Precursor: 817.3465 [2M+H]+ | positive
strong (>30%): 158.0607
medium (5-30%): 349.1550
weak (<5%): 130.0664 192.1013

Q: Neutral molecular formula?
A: C23H24N2O5
Q: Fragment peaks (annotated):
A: 349.1550 C21H21N2O3+, 158.0607 C10H8NO+
Q: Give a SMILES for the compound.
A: COc1cc2c(cc1OC)C(CC(=O)O)N(C(=O)c1cccc3c1ccn3C)CC2
Q: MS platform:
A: Bruker timsTOF Pro 2
Q: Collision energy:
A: 60 eV
Q: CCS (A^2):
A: 292.6
